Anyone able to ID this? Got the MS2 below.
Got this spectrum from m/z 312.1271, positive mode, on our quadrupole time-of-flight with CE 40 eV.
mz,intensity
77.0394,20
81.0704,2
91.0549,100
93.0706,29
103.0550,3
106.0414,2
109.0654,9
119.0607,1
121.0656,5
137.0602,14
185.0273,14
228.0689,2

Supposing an [M+H]+ ion, M works out to 312.1271 - 1.0073 = 311.1198 Da.
Candidate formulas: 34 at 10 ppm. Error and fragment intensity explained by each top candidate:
C14H19FN3O2P -0.2 ppm, 99%
C15H19ClFN3O -0.8 ppm, 100%
C13H15F2N5O2 +1.4 ppm, 100%
C15H21NO4S +2.2 ppm, 99%
C16H14FN5O +5.1 ppm, 100%
Explained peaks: C15H21NO4S ties C13H15F2N5O2. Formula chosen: C15H21NO4S (+2.2 ppm, RDBE 6).
Product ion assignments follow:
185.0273 C8H9O3S+, loss of C7H13NO
109.0654 C7H9O+, loss of C8H13NO3S
93.0706 C7H9+, loss of C8H13NO4S
91.0549 C7H7+, loss of C8H15NO4S
77.0394 C6H5+, loss of C9H17NO4S; phenyl
The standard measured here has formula C15H21NO4S and structure COc1ccc(C)cc1S(=O)(=O)N1CCOCC1C1CC1.
Positional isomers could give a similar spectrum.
